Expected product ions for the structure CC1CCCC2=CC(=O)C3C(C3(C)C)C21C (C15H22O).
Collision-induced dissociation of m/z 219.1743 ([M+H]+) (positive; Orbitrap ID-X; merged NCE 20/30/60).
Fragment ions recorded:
major (over 30%)	121.0648 [C8H9O+]; 177.1276 [C12H17O+]; 219.1747 [C15H23O+]
moderate (5 to 30%)	91.0541 [C7H7+]; 105.0698 [C8H9+]; 107.0491 [C7H7O+]; 159.1170 [C12H15+]; 163.1119 [C11H15O+]
